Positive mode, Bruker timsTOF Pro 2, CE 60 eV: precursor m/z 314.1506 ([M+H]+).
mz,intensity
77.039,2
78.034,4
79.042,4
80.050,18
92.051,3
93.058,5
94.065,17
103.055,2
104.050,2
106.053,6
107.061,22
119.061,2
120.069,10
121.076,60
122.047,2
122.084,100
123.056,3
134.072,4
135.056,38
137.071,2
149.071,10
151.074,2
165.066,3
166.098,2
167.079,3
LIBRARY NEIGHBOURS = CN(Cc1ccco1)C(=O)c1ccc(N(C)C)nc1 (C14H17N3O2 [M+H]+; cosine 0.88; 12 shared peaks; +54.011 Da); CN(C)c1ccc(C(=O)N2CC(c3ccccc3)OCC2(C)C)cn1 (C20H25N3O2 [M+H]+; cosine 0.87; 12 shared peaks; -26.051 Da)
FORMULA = C17H19N3O3
FRAGMENTS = 149.071 C8H9N2O+; 135.056 C7H7N2O+; 122.084 C7H10N2+; 121.076 C7H9N2+; 120.069 C7H8N2+; 107.061 C6H7N2+; 106.053 C6H6N2+; 80.050 C5H6N+
SMILES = CN(C)c1ccc(C(=O)NC(Cc2ccccc2)C(=O)O)cn1
